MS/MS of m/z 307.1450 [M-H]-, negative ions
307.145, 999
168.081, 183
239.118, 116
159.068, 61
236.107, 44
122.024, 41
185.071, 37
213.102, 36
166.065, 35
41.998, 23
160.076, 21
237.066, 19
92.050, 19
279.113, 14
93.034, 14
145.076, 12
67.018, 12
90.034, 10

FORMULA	C19H20N2O2
PRECURSOR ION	C19H19N2O2-
NAME	3-[(cyclopropylcarbonyl)amino]-N-ethyl-N-phenylbenzamide
SMILES	CCN(C(=O)c1cccc(NC(=O)C2CC2)c1)c1ccccc1
INSTRUMENT	Orbitrap ID-X
COLLISION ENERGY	stepped or merged NCE 20/45/60
